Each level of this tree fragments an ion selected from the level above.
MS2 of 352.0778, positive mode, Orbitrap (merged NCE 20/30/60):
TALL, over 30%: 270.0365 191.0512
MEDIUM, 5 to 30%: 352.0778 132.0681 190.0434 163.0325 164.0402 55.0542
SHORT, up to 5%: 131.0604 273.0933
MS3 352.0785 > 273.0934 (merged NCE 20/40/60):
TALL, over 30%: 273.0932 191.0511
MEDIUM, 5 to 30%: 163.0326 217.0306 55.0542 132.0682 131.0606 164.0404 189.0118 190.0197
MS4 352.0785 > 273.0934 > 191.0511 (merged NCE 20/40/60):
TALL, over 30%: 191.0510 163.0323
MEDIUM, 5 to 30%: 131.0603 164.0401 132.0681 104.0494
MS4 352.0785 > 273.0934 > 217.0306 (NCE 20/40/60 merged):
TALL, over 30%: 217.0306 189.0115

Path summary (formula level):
C15H18N3O3S2+ -(CH3O2S)-> C14H15N3OS+ -(C5H6O)-> C9H9N3S+
C15H18N3O3S2+ -(CH3O2S)-> C14H15N3OS+ -(C4H8)-> C10H7N3OS+
1. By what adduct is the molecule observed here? [M+H]+
2. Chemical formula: C15H17N3O3S2
3. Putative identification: N-[4-(4-methanesulfonamidophenyl)-1,3-thiazol-2-yl]pent-4-enamide
4. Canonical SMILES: C=CCCC(=O)Nc1nc(-c2ccc(NS(C)(=O)=O)cc2)cs1
